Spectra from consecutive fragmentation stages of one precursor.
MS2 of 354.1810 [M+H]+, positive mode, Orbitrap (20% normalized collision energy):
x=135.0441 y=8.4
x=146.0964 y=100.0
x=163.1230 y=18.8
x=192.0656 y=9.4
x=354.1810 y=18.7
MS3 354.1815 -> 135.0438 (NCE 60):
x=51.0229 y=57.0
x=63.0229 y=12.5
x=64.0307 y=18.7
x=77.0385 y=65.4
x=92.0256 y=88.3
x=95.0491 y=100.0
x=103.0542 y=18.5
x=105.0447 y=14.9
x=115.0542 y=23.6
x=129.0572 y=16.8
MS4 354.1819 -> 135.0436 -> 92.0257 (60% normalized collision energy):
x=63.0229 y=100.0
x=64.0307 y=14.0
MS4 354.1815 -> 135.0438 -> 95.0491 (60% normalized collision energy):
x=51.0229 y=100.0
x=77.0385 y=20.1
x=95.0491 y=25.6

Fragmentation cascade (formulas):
C20H24N3O3+ -(C12H17N3O)-> C8H7O2+ -(C2H3O)-> C6H4O+
C20H24N3O3+ -(C12H17N3O)-> C8H7O2+ -(C2O)-> C6H7O+
1. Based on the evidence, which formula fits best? C20H23N3O3
2. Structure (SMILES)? COc1ccccc1C(=O)NCC(=O)NC1CN(C)Cc2ccccc21
